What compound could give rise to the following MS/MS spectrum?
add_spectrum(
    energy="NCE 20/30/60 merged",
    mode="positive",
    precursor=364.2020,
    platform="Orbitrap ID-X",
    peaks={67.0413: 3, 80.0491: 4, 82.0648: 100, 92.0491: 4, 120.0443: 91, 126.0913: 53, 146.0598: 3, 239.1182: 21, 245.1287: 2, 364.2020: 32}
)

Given [M+H]+, one obtains M = 364.2020 - 1.0073 = 363.1947 Da.
The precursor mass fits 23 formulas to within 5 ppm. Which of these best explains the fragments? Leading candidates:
C22H25N3O2 +0.1 ppm, 100%
C13H27FN7O2P -0.2 ppm, 99%
C12H23F2N9O2 +1.2 ppm, 99%
C15H22FN9O +4.4 ppm, 99%
C12H26FN9OS -4.9 ppm, 99%
Tie-break: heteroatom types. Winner C22H25N3O2 (+0.1 ppm, RDBE 12); runner-up C12H23F2N9O2 needs more element kinds.
Diagnostic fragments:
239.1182 C15H15N2O+, loss of C7H11NO
146.0598 C9H8NO+, loss of C13H18N2O
126.0913 C7H12NO+, loss of C15H14N2O
120.0443 C7H6NO+, loss of C15H20N2O
92.0491 C6H6N+, loss of C16H20N2O2
82.0648 C5H8N+, loss of C17H18N2O2
80.0491 C5H6N+, loss of C17H20N2O2
Observed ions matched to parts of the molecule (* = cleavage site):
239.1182 *Nc1ccc(C(=O)N2CCc3ccccc32)cc1
146.0598 *C(=O)N1CCc2ccccc21
126.0913 *C(=O)CCC1CCNC1
92.0491 *Nc1ccc(*)cc1
Conclusion: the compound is O=C(CCC1CCNC1)Nc1ccc(C(=O)N2CCc3ccccc32)cc1, formula C22H25N3O2.
